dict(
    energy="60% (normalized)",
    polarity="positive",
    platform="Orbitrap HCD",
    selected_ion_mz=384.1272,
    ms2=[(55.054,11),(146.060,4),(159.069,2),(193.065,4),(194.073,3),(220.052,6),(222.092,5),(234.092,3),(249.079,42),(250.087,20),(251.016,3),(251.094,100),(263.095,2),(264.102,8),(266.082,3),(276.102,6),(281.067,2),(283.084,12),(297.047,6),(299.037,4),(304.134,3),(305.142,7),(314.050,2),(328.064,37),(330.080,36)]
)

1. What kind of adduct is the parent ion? [M+H]+
2. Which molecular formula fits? C21H21NO4S
3. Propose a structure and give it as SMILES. Cn1cc(-c2cc(S(C)(=O)=O)ccc2OCC2CC2)c2ccccc2c1=O
4. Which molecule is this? Trotabresib
